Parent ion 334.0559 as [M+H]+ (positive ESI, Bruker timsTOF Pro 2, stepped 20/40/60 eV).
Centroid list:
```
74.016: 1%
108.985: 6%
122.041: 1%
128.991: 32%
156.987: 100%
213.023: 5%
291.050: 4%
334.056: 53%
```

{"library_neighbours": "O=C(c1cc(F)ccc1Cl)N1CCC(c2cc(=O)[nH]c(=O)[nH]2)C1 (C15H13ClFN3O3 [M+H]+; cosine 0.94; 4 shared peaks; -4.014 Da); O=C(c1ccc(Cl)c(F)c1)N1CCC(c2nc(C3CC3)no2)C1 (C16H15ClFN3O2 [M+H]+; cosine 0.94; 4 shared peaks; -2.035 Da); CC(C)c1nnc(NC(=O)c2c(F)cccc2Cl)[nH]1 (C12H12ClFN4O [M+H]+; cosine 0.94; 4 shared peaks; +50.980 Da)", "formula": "C16H10ClF2N3O", "groups": "amide, benzene ring, pyrazole, aryl fluoride, aryl chloride", "smiles": "Clc1ccc(F)c(C(=O)Nc2cnn(-c3ccccc3F)c2)c1"}
